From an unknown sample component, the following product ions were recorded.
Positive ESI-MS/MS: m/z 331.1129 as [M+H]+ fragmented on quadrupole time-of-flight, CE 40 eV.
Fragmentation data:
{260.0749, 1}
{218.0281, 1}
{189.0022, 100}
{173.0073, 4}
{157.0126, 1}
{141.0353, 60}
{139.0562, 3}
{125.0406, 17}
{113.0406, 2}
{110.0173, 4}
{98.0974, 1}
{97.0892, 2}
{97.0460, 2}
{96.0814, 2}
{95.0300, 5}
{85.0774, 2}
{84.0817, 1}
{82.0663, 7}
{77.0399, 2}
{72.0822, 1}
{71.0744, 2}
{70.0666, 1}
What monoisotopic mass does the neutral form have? 330.1050. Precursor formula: C14H20FN2O4S+. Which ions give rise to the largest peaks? 189.0022 C7H6FO3S+; 173.0073 C7H6FO2S+; 125.0406 C7H6FO+; 95.0300 C6H4F+; 82.0663 C5H8N+. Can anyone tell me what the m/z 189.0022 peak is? C7H6FO3S+. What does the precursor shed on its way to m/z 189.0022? C7H14N2O. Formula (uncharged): C14H19FN2O4S. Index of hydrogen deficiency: 6. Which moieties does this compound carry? lactam, methoxy, sulfonamide, benzene ring, aryl fluoride. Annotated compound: (3R)-3-ethyl-4-(2-fluoro-4-methoxybenzenesulfonyl)-1,4-diazepan-2-one. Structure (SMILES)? CCC1C(=O)NCCCN1S(=O)(=O)c1ccc(OC)cc1F.
